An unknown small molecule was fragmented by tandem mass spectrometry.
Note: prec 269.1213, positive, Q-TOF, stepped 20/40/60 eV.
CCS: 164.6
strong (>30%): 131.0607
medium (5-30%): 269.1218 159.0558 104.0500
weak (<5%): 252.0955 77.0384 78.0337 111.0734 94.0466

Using [M+H]+, the arithmetic 269.1213 - 1.0073 gives 268.1140 Da for M.
Candidates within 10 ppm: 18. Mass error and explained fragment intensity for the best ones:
C14H18ClFN2 -0.9 ppm, 87%
C12H14F2N4O +1.7 ppm, 100%
C15H13FN4 +6.0 ppm, 87%
Anyone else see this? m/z 159.0558 fits C9H7N2O+ from C12H14F2N4O but nothing from C15H13FN4.
Consensus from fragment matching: C12H14F2N4O (+1.7 ppm error, RDBE 7).
Given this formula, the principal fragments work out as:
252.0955 C12H12F2N3O+, loss of ammonia (H3N)
159.0558 C9H7N2O+, loss of C3H8F2N2
131.0607 C8H7N2+, loss of C4H8F2N2O
Pieces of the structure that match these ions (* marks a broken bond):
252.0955 *CC(F)(F)CNC(=O)Cc1c[nH]c2ncccc12
159.0558 *C(=O)Cc1c[nH]c2ncccc12
131.0607 *Cc1c[nH]c2ncccc12
Pretty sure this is NCC(F)(F)CNC(=O)Cc1c[nH]c2ncccc12 - formula checks out as C12H14F2N4O.
